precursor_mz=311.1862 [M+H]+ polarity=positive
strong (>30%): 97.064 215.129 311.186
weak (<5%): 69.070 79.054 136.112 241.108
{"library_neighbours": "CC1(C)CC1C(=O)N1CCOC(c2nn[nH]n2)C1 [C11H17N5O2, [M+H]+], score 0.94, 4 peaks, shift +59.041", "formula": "C18H22N4O", "fragments": "241.108 C13H13N4O+, 215.129 C12H15N4+, 97.064 C6H9O+", "smiles": "CC1(C)CC1C(=O)N1CC2CN(c3ccc(C#N)cn3)CC2C1", "instrument": "Orbitrap ID-X", "collision_energy": "20% (normalized)"}
